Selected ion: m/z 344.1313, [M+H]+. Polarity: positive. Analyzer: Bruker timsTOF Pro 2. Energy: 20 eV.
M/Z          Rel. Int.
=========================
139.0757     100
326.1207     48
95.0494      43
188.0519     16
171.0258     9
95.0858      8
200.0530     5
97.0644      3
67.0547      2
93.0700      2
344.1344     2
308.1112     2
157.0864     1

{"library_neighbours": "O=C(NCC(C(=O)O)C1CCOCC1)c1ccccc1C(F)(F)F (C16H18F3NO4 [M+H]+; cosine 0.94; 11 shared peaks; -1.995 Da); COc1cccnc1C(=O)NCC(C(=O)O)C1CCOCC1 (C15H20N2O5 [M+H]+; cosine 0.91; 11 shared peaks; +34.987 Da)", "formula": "C16H19F2NO5", "precursor_ion": "C16H20F2NO5+", "fragments": "326.1207 C16H18F2NO4+; 139.0757 C8H11O2+; 95.0494 C6H7O+", "name": "3-[(2,6-difluoro-3-methoxyphenyl)formamido]-2-(oxan-4-yl)propanoic acid", "smiles": "COc1ccc(F)c(C(=O)NCC(C(=O)O)C2CCOCC2)c1F"}
